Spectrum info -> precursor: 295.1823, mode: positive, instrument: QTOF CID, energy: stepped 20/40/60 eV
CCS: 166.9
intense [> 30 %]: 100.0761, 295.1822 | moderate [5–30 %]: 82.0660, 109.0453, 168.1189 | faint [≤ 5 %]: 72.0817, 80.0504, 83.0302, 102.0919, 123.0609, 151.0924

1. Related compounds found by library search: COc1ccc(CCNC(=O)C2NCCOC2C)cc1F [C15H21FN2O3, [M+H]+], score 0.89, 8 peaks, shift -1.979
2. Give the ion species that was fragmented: [M+H]+
3. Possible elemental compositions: C18H27ClO (-0.1 ppm), C13H24F2N2O3 (-1.6 ppm), C16H23FN2O2 (+2.3 ppm), C16H26N2OS (-5.3 ppm); 13 CHNOPSFCl formulas within 10 ppm
4. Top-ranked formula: C16H23FN2O2
5. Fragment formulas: 168.1189 C10H15FN+; 151.0924 C10H12F+; 109.0453 C7H6F+; 100.0761 C5H10NO+; 82.0660 C5H8N+; 72.0817 C4H10N+
6. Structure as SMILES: CC1OCCNC1C(=O)NCC(C)(C)c1ccccc1F
